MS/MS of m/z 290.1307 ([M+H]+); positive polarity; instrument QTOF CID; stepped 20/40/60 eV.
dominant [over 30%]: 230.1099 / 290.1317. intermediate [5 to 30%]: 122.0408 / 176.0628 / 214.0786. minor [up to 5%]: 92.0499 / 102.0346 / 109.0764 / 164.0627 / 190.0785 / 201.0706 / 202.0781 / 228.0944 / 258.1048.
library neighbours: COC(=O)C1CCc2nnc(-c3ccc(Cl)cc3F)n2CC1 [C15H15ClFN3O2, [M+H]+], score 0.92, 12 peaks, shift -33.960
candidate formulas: C15H16FN3O2 (+2.7 ppm), C9H18F3N3O4 (-5.2 ppm), C7H21ClFN7S (-6.0 ppm), C18H15N3O (+6.6 ppm), C10H14F3N7 (-9.9 ppm); 25 CHNOPSFCl formulas within 10 ppm
formula: C15H16FN3O2
smiles: COC(=O)C1CCc2nnc(-c3ccccc3F)n2CC1
